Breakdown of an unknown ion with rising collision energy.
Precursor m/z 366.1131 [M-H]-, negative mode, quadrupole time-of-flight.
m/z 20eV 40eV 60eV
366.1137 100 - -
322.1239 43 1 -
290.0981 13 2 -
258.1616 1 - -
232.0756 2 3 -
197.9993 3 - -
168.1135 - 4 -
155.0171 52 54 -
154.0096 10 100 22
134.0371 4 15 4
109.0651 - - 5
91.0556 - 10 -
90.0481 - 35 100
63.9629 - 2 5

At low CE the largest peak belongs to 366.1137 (C16H20N3O5S-); by high CE, 90.0481 (C7H6-) is largest.
Give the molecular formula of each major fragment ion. 322.1239 C15H20N3O3S-, 290.0981 C14H16N3O2S-, 155.0171 C7H7O2S-, 154.0096 C5H4N3OS-, 90.0481 C7H6-. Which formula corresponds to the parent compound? C16H21N3O5S. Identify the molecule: 4-{[1-(2-methoxyethyl)-3,5-dimethyl-1H-pyrazol-4-yl]sulfamoyl}-3-methylbenzoic acid. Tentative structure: COCCn1nc(C)c(NS(=O)(=O)c2ccc(C(=O)O)cc2C)c1C.
